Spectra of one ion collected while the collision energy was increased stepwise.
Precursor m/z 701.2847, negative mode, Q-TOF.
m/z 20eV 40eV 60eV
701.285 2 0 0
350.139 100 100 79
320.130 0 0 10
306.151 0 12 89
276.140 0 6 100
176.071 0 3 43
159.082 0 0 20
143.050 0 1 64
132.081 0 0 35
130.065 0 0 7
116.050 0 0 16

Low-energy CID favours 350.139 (C21H20NO4-), whereas high-energy CID favours 276.140 (C19H18NO-).
Adduct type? [2M-H]-. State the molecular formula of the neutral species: C21H21NO4. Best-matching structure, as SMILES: O=C(O)CC1CN(C(=O)C2COCC2c2ccccc2)c2ccccc21.
